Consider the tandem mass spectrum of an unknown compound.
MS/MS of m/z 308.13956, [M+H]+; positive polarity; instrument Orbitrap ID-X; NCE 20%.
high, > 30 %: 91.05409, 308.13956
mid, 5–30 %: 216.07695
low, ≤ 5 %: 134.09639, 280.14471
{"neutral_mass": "307.1321", "precursor_ion": "C18H18N3O2+", "fragments": "216.07695 C11H10N3O2+, 134.09639 C9H12N+, 91.05409 C7H7+", "neutral_losses": "C7H8 (toluene) to 216.07695", "diagnostic_ions": "91.05409 = benzyl/tropylium", "formula": "C18H17N3O2", "rdbe": "12", "groups": "lactam; aniline nitrogen; benzene ring; piperazine", "smiles": "O=C1CN(c2nc3ccccc3o2)CCN1Cc1ccccc1"}
